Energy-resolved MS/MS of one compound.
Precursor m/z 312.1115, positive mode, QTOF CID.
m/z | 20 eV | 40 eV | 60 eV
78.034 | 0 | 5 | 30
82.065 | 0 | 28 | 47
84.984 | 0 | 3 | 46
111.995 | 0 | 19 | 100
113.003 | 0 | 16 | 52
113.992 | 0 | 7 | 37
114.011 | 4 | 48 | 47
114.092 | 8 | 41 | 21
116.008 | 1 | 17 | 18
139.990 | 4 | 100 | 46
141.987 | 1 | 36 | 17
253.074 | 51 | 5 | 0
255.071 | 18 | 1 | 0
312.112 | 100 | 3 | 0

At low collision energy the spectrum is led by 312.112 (C14H19ClN3O3+); at high energy, 111.995 (C5H3ClN+) takes over.
- Which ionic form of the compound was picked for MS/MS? [M+H]+
- Molecular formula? C14H18ClN3O3
- Candidate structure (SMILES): CNC(=O)C1(COC)CCCN1C(=O)c1ccncc1Cl
